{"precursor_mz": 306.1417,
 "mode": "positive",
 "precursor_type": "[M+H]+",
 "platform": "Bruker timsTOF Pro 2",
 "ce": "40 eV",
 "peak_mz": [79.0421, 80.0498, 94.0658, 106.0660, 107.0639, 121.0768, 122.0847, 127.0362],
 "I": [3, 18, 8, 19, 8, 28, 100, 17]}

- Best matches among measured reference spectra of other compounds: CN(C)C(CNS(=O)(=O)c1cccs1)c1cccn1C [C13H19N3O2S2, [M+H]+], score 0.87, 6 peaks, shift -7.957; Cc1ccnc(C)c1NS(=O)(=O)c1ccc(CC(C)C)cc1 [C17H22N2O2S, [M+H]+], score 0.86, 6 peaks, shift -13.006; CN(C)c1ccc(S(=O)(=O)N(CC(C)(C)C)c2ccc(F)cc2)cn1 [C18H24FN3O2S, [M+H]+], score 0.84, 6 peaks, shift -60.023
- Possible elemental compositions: C16H17F2N3O (+1.5 ppm), C14H22F2NO2P (-3.9 ppm), C12H23ClF3NO2 (-8.3 ppm); 25 CHNOPSFCl formulas within 10 ppm
- Formula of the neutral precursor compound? C16H17F2N3O
- Annotate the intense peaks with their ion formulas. 127.0362 C7H5F2+; 80.0498 C5H6N+
- Which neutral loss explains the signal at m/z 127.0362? C9H13N3O
- Output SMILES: CC(NCC(=O)NCc1cc(F)cc(F)c1)c1ccncc1
